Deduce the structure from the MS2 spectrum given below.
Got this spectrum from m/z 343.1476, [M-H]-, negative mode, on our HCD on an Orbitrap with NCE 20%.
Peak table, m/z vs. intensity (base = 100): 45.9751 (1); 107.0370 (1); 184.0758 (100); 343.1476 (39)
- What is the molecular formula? C19H24N2O2S
- Proposed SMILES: CC(C)OCCCNC(=S)Nc1ccc(Oc2ccccc2)cc1
